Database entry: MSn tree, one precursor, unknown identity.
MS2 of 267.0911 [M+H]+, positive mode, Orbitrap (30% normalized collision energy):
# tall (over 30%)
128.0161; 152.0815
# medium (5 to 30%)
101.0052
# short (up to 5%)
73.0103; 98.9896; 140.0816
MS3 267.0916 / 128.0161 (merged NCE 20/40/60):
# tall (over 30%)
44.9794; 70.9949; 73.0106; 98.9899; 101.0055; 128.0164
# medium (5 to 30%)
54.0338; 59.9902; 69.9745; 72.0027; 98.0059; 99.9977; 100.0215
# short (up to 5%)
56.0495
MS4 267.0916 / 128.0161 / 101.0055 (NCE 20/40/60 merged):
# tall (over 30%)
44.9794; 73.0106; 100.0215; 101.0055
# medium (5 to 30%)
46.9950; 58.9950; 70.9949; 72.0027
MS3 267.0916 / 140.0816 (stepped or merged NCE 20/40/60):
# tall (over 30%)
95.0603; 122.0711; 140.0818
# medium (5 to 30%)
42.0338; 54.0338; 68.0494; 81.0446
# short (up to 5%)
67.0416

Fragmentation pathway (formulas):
C11H15N4O2S+, minus C6H9N3O gives C5H6NOS+, minus CHN gives C4H5OS+
C11H15N4O2S+, minus C5H5NOS gives C6H10N3O+
{"formula": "C11H14N4O2S", "smiles": "c1snc(OC)c1CN(C)c1nccc(CO)n1"}
